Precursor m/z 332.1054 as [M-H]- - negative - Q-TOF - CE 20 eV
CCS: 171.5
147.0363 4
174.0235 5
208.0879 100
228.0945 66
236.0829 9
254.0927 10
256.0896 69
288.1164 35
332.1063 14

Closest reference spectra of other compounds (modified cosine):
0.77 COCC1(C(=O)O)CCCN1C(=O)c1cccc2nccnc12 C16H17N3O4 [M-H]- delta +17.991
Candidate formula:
C16H16FN3O4
Neutral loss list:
CO2 (carbon dioxide) to 288.1164
Molecular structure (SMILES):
COCC1(C(=O)O)CCCN1C(=O)c1cc(F)cc2nccnc12
